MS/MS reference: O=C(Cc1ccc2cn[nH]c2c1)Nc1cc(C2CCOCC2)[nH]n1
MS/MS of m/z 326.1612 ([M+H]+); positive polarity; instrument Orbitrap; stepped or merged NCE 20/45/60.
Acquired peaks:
MZ: [96.0556, 131.0603, 138.1026, 150.1025, 159.0552, 168.1131, 308.1506, 326.1609]
y: [6, 100, 6, 11, 4, 19, 10, 67]
assignment: ["C4H6N3+", "C8H7N2+", "C7H12N3+", "C8H12N3+", "C9H7N2O+", "C8H14N3O+", "C17H18N5O+", "C17H20N5O2+"]
